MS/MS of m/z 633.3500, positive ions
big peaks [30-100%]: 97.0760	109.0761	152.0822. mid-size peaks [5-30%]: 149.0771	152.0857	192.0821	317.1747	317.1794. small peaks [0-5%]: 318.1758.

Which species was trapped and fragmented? [2M+H]+
Proposed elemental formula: C17H21FN4O
Precursor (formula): C34H43F2N8O2+
Determine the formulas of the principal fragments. 192.0821 C11H11FNO+; 152.0857 C9H11FN+; 152.0822 C7H10N3O+; 109.0761 C6H9N2+; 97.0760 C5H9N2+
Structure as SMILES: Cc1c(CNC(=O)N2CCCC2c2ccc(F)cc2)cnn1C
Instrument: Bruker timsTOF Pro 2
Energy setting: 60 eV
CCS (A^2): 238.9
